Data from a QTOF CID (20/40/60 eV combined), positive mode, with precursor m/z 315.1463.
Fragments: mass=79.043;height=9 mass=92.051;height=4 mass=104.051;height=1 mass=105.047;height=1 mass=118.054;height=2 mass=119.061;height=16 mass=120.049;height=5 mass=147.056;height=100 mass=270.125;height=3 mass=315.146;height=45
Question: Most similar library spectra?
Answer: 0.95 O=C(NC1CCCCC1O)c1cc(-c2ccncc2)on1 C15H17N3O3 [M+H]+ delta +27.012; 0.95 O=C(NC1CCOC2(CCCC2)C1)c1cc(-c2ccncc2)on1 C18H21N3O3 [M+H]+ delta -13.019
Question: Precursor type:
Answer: [M+H]+
Question: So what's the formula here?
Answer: C16H18N4O3
Question: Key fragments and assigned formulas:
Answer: 147.056 C8H7N2O+; 119.061 C7H7N2+; 79.043 C5H5N+
Question: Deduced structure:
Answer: NC(=O)C1(NC(=O)c2cc(-c3ccncc3)on2)CCCCC1
Question: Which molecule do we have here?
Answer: N-(1-carbamoylcyclohexyl)-5-(pyridin-4-yl)-1,2-oxazole-3-carboxamide
